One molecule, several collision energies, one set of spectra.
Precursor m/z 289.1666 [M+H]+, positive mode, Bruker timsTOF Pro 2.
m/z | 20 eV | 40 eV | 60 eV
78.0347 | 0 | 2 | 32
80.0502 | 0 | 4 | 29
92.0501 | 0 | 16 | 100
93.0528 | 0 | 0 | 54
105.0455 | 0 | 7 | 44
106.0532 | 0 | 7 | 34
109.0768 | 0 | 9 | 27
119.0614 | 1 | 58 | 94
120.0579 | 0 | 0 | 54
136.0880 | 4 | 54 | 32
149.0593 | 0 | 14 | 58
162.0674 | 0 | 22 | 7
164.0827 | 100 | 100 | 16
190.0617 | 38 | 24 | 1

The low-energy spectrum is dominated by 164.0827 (C8H10N3O+), the high-energy spectrum by 92.0501 (C6H6N+).
Q: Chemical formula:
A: C15H20N4O2
Q: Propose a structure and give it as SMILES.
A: CCC1(NC(=O)Nc2cc(-c3ccco3)nn2C)CCC1
